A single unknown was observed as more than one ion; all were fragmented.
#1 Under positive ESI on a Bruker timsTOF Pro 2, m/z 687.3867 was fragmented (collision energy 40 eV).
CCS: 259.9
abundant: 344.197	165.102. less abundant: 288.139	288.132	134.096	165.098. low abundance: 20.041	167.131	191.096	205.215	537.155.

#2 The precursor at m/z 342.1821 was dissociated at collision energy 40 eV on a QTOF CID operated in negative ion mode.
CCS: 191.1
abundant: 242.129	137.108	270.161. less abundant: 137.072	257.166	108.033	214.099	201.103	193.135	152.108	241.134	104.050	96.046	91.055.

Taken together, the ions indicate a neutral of 343.1897 from 687.3867 as [2M+H]+, 343.1894 from 342.1821 as [M-H]-.
Determine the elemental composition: C19H25N3O3. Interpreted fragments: from the [2M+H]+ precursor, 344.197 C19H26N3O3+; 288.132 C15H18N3O3+; 165.102 C9H13N2O+; 134.096 C9H12N+. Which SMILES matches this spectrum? Cc1nn(C(C)(C)C)cc1C(=O)N(Cc1ccccc1)C(C)C(=O)O. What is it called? 2-[N-benzyl-1-(1-tert-butyl-3-methyl-1H-pyrazol-4-yl)formamido]propanoic acid.
